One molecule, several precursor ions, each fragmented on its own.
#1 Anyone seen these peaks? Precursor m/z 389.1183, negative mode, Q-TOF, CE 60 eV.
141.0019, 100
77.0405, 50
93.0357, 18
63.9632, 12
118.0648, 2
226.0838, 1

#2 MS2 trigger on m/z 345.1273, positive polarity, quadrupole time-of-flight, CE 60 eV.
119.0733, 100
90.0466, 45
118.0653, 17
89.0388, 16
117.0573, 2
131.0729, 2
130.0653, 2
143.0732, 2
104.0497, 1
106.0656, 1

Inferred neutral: 344.1201 from 389.1183 as [M+HCOO]-; 344.1200 from 345.1273 as [M+H]+
Q: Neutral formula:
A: C18H20N2O3S
Q: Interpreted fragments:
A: from the [M+HCOO]- precursor, 141.0019 C6H5O2S-; 77.0405 C6H5-; 63.9632 O2S-
Q: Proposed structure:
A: O=C(CNc1cccc(CS(=O)(=O)c2ccccc2)c1)NC1CC1
